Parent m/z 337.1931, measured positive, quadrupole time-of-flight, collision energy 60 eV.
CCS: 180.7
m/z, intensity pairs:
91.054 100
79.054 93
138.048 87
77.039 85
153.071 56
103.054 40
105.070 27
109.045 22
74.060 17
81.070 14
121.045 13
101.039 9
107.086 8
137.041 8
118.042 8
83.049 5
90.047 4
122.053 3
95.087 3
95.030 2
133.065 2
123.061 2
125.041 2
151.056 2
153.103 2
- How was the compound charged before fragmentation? [M+H]+
- What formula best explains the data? C18H25FN2O3
- Write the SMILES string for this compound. C1CC(NC(=O)NC(C)c2ccc(F)c(OC)c2)CC(C2CC2)O1
